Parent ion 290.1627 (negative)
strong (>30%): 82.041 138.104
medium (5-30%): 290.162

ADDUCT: [M-H]-
CANDIDATE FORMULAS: C14H21N5O2 (+1.6 ppm), C12H26N3O3P (-4.1 ppm), C9H21F4N5O (+6.0 ppm); 9 CHNOPSFCl formulas within 10 ppm
FORMULA: C14H21N5O2
SMILES: C(NC(=O)Nc1ccnn1CCCC)c1c(C)noc1C
NAME: 3-(1-butyl-1H-pyrazol-5-yl)-1-[(3,5-dimethyl-1,2-oxazol-4-yl)methyl]urea
INSTRUMENT: Bruker timsTOF Pro 2
COLLISION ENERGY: 20 eV
CCS: 174.3
